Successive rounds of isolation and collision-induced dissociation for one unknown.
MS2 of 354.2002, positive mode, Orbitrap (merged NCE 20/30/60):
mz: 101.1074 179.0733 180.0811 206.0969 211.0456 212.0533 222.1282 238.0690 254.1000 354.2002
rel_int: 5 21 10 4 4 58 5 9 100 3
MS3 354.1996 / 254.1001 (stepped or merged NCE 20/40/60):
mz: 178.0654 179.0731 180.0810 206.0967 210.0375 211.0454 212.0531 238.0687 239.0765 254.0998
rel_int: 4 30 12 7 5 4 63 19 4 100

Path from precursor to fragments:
C21H28N3S+, minus C5H12N2 gives C16H16NS+
Question: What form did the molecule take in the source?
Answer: [M+H]+
Question: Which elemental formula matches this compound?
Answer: C21H27N3S
Question: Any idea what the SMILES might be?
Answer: CC(C)c1ccc2c(c1)C(N1CCN(C)CC1)Cc1cccnc1S2
